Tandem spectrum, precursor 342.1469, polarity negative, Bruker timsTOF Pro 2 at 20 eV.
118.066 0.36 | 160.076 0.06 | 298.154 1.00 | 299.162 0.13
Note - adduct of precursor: [M-H]-
Which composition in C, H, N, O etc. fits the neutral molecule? C18H21N3O4
Precursor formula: C18H20N3O4-
NEUTRAL_LOSSES: CO2 (carbon dioxide) to 298.154
Compound: 1-[4-(3-propyl-1,2,4-oxadiazol-5-yl)butanoyl]-2,3-dihydro-1H-indole-3-carboxylic acid
Give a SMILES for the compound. CCCc1noc(CCCC(=O)N2CC(C(=O)O)c3ccccc32)n1
